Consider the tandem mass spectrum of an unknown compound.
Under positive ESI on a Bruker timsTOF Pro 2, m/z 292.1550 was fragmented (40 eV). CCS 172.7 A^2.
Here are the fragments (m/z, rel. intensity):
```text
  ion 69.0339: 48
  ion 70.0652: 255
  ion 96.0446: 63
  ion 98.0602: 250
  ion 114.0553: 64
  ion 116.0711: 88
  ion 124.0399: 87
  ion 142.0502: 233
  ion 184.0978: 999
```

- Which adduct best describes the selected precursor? [M+H]+
- Can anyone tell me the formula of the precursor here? C16H22NO4+
- Diagnostic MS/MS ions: 70.0652 = pyrrolinium (proline/pyrrolidine immonium)
- Neutral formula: C16H21NO4
- Double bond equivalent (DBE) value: 7
- Putative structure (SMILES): Cc1cccc(OCCCC(=O)N2CCC(C(=O)O)C2)c1
